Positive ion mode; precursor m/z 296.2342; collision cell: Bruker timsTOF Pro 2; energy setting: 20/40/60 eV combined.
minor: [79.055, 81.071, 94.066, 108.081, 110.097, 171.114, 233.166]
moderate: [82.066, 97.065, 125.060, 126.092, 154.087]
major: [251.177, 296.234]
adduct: [M+H]+
formula: C16H29N3O2
name: rac-(3aR,7aR)-N-{[1-(dimethylamino)cyclopentyl]methyl}-octahydropyrano[3,4-c]pyrrole-3a-carboxamide
smiles: CN(C)C1(CNC(=O)C23CNCC2CCOC3)CCCC1
